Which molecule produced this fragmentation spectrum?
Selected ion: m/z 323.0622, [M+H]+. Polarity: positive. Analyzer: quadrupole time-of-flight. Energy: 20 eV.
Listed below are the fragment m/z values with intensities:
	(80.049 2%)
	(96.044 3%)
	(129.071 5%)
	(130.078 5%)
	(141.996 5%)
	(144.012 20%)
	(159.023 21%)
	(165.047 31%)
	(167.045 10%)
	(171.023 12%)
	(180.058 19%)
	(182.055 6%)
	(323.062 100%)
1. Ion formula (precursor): C15H16ClN2O2S+
2. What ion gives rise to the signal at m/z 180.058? C10H11ClN+
3. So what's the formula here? C15H15ClN2O2S
4. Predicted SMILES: c1cc(C(NS(=O)(=O)c2cccnc2)C2CC2)ccc1Cl
5. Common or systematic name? N-[(4-chlorophenyl)(cyclopropyl)methyl]pyridine-3-sulfonamide
